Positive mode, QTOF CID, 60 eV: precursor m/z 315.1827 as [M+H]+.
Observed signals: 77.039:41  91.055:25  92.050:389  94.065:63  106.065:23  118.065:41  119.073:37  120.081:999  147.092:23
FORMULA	C17H22N4O2
SMILES	Cc1ccnc(C(C)N2CC(OCc3nc(C4CC4)no3)C2)c1
